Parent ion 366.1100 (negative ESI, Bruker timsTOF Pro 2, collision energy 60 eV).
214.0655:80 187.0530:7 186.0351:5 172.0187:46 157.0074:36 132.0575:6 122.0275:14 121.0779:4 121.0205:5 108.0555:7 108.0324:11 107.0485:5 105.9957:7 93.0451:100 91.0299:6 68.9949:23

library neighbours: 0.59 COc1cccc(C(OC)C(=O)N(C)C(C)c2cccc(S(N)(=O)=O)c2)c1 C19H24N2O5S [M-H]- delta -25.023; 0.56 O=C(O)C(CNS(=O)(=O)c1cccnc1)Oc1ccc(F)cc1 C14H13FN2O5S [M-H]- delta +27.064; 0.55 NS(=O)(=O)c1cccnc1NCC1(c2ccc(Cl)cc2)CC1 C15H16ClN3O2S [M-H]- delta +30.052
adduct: [M-H]-
neutral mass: 367.1177
candidate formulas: C14H20F3N3O3S (-1.3 ppm), C12H17F4N7S (-8.0 ppm), C11H24F2NO8P (-9.5 ppm), C14H20ClF6NO (+9.6 ppm); 106 CHNOPSFCl formulas within 10 ppm
formula: C14H20F3N3O3S
precursor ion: C14H19F3N3O3S-
smiles: CC(C)NS(=O)(=O)c1cccnc1N1CCC(O)(C(F)(F)F)CC1
